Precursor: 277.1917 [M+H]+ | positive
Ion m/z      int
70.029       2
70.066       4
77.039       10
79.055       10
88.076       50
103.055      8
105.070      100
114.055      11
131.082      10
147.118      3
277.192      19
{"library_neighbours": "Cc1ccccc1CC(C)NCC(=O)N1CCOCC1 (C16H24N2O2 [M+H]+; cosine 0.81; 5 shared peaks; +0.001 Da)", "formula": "C16H24N2O2", "fragments": "114.055 C5H8NO2+, 105.070 C8H9+, 88.076 C4H10NO+", "diagnostic_ions": "77.039 = phenyl", "smiles": "CCC(Cc1ccc(C)cc1)NC(=O)N1CCOCC1", "instrument": "Bruker timsTOF Pro 2", "collision_energy": "20/40/60 eV combined", "ccs": "165.0"}
